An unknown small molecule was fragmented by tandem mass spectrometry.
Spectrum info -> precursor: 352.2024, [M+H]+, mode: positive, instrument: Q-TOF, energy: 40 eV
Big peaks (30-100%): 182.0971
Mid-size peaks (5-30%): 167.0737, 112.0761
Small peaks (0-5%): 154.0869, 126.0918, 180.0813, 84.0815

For [M+H]+ the neutral molecule weighs 352.2024 - 1.0073 = 351.1951.
10 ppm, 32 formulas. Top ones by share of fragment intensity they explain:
C12H27FN7O2P +1.0 ppm, 99%
C21H25N3O2 +1.3 ppm, 99%
C14H22FN9O +5.7 ppm, 95%
Result: C21H25N3O2 (+1.3 ppm, RDBE 11). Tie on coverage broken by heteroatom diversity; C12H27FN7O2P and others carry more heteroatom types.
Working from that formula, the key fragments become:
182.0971 C13H12N+, loss of C8H14N2O2
167.0737 C12H9N+, loss of C9H17N2O2
154.0869 C8H12NO2+, loss of C13H14N2
112.0761 C6H10NO+, loss of C15H16N2O
Substructure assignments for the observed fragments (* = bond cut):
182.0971 *C(C)c1ccc(-c2cccnc2)cc1
167.0737 *C(*)c1ccc(-c2cccnc2)cc1
154.0869 *C(=O)C1CCCN(C(C)=O)C1
The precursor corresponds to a C21H25N3O2 species with structure CC(=O)N1CCCC(C(=O)NC(C)c2ccc(-c3cccnc3)cc2)C1.
